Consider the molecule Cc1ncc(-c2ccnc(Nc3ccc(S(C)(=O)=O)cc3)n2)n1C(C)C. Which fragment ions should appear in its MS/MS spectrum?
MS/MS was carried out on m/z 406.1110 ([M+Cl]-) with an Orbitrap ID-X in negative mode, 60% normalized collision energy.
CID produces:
#m/z,Abund,Annotation
106.0405,0.09,
195.0226,0.25,
248.0930,0.16,
249.1010,1.00,
250.1090,0.05,C14H12N5-
252.0882,0.22,
290.1406,0.07,C17H16N5-
291.1473,0.16,
326.0709,0.10,
328.0858,0.98,
